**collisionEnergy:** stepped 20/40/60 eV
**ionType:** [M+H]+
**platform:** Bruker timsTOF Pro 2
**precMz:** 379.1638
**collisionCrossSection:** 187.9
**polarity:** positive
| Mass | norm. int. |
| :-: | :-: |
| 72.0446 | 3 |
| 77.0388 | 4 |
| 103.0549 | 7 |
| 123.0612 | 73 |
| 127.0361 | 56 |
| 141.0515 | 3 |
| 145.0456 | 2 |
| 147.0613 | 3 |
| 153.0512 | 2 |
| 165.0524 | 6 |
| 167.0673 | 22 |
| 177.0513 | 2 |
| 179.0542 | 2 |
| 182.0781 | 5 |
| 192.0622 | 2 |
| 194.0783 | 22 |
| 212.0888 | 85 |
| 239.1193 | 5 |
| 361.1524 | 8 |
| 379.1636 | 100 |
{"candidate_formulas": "C20H21F3N2O2 (+2.7 ppm), C18H18N8O2 (+3.3 ppm), C16H30Cl2F2O3 (+6.7 ppm), C13H26F3N2O5P (+8.9 ppm); 102 CHNOPSFCl formulas within 10 ppm", "formula": "C20H21F3N2O2", "fragments": "361.1524 C20H20F3N2O+; 239.1193 C12H16FN2O2+; 182.0781 C10H10F2N+; 141.0515 C8H7F2+; 77.0388 C6H5+", "diagnostic_ions": "77.0388 = phenyl", "rdbe": "10", "smiles": "Cc1ccc(CNC(=O)CN2CC(O)CC2c2cc(F)ccc2F)cc1F"}
